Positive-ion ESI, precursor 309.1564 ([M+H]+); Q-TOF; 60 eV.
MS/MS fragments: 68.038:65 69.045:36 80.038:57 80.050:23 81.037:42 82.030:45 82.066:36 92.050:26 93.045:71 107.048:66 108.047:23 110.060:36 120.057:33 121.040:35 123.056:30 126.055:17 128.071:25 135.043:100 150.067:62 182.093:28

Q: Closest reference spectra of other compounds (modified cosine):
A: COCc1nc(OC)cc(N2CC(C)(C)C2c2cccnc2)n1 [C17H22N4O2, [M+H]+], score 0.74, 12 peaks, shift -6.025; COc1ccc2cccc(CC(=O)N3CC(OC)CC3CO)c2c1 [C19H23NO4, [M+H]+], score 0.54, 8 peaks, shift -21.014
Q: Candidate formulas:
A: C14H20N4O4 (+2.2 ppm), C12H22F2N4OS (+2.9 ppm), C13H25ClN2O4 (-3.8 ppm), C12H25FN4S2 (-4.4 ppm), C16H24ClF3 (-8.9 ppm); 24 CHNOPSFCl formulas within 10 ppm
Q: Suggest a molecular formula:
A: C14H20N4O4
Q: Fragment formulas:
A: 107.048 C7H7O+, 93.045 C5H5N2+, 68.038 C3H4N2+
Q: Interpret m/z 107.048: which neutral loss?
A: C7H14N4O3
Q: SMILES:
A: COCc1nc(OC)cc(N2CC3(CC(O)CNC3=O)C2)n1
Q: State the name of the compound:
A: 8-hydroxy-2-[6-methoxy-2-(methoxymethyl)pyrimidin-4-yl]-2,6-diazaspiro[3.5]nonan-5-one
